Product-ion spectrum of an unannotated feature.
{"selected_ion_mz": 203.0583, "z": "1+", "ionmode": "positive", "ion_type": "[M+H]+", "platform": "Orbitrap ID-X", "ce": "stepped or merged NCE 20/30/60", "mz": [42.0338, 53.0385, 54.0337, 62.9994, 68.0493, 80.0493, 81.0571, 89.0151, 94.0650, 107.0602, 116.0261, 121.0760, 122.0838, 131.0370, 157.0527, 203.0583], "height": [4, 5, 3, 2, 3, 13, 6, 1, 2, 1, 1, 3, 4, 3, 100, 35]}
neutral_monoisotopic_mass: 202.0509. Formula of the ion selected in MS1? C8H12ClN2O2+. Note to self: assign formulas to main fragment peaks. 157.0527 C7H10ClN2+, 122.0838 C7H10N2+, 121.0760 C7H9N2+, 80.0493 C5H6N+. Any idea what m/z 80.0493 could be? C5H6N+. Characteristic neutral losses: CH2O2 (formic acid (or H2O + CO)) to 157.0527. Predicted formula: C8H11ClN2O2. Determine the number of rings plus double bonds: 4. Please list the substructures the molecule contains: carboxylic acid; pyrazole; aryl chloride. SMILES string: Cc1nn(C(C)C(=O)O)c(C)c1Cl.
